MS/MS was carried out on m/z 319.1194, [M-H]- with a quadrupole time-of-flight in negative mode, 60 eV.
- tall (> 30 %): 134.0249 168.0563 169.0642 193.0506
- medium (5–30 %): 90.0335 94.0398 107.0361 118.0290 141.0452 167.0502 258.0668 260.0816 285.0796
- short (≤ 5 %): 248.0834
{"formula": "C18H16N4O2", "groups": "amide, methoxy, aniline nitrogen, benzene ring", "smiles": "COc1ccccc1NC(=O)c1cccc(Nc2cnccn2)c1"}
